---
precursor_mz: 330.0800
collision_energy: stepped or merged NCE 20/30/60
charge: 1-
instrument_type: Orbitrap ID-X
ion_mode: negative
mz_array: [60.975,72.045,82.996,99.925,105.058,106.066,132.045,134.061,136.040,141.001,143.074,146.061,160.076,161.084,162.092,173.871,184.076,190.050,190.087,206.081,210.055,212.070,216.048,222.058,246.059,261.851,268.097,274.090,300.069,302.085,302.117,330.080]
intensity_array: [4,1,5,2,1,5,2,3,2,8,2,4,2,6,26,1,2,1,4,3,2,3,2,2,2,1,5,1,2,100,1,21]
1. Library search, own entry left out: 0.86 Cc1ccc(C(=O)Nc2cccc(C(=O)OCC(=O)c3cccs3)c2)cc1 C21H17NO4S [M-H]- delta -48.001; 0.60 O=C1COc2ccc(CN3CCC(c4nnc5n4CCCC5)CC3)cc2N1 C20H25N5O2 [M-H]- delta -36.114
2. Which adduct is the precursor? [M-H]-
3. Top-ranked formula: C17H17NO4S
4. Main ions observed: 302.085 C16H16NO3S-; 162.092 C10H12NO-; 141.001 C6H5O2S-
5. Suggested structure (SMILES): CCC(=O)Nc1cc(C(=O)OCC(=O)c2cccs2)ccc1C
